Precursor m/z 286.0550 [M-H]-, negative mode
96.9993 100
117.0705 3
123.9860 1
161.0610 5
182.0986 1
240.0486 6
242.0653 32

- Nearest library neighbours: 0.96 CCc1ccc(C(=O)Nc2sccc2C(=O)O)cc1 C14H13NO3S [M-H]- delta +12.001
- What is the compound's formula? C15H13NO3S
- What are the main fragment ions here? 242.0653 C14H12NOS-; 240.0486 C14H10NOS-; 96.9993 C4H3NS-
- Inferred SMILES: O=C(Nc1sccc1C(=O)O)c1ccc2c(c1)CCC2
- Compound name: 2-(2,3-dihydro-1H-indene-5-amido)thiophene-3-carboxylic acid
- Instrument: Bruker timsTOF Pro 2
- Which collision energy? 40 eV
